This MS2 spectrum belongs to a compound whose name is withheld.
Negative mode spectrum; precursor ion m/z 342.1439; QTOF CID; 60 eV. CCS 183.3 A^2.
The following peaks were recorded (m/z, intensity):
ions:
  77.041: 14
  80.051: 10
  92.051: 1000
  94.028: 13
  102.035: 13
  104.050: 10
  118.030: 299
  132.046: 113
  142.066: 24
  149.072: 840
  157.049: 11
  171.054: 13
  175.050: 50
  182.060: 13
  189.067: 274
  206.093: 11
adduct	[M-H]-
formula	C16H20F3N3O2
smiles	CNC(=O)c1cccc(NC(=O)CN2CCCC(C(F)(F)F)C2)c1
